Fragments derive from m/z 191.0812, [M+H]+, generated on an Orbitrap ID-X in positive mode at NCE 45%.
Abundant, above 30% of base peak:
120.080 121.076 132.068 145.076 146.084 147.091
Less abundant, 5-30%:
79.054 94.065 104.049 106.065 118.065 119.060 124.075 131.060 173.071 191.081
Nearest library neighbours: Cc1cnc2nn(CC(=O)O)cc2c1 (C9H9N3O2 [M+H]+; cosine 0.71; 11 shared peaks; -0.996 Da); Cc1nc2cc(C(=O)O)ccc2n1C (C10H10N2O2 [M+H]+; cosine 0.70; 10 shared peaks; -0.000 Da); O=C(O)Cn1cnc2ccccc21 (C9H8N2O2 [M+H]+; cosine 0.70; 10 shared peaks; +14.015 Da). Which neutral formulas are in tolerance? C10H10N2O2 (-1.6 ppm), C5H11ClN6 (+2.9 ppm). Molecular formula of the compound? C10H10N2O2. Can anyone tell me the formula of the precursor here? C10H11N2O2+. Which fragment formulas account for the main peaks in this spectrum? 173.071 C10H9N2O+, 147.091 C9H11N2+, 146.084 C9H10N2+, 145.076 C9H9N2+, 132.068 C8H8N2+, 131.060 C8H7N2+, 119.060 C7H7N2+. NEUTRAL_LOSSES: H2O (water) to 173.071; CO2 (carbon dioxide) to 147.091; CH2O2 (formic acid (or H2O + CO)) to 145.076. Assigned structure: Cc1nn2c(C)cccc2c1C(=O)O.
